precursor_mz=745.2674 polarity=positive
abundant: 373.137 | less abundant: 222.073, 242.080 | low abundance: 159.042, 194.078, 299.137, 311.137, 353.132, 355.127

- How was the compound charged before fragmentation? [2M+H]+
- Give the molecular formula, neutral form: C17H19F3N2O4
- Assign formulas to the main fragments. 373.137 C17H20F3N2O4+
- Suggested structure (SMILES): OC(=O)C(C)(C)C(=O)NC1CC(=O)N(Cc2ccccc2C(F)(F)F)C1
- What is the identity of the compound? 2,2-dimethyl-2-[(5-oxo-1-{[2-(trifluoromethyl)phenyl]methyl}pyrrolidin-3-yl)carbamoyl]acetic acid
- MS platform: Bruker timsTOF Pro 2
- Collision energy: 20/40/60 eV combined
- Collision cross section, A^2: 251.9
